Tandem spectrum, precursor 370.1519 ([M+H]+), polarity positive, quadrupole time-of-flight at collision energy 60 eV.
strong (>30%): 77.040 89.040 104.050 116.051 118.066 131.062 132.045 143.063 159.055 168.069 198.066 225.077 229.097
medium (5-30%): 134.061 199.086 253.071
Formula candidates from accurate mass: C18H19N5O4 (+2.5 ppm), C18H22ClF2N3O (+7.3 ppm), C12H24ClN5O6 (+8.4 ppm); 75 CHNOPSFCl formulas within 10 ppm. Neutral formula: C18H19N5O4. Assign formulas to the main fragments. 229.097 C13H13N2O2+, 168.069 C11H8N2+, 159.055 C9H7N2O+, 143.063 C9H7N2+, 131.062 C8H7N2+. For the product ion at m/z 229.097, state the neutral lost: C5H7N3O2. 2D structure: CC(C)c1noc2nc(C3CC3)cc(C(=O)Nc3cnn(CC(=O)O)c3)c12.
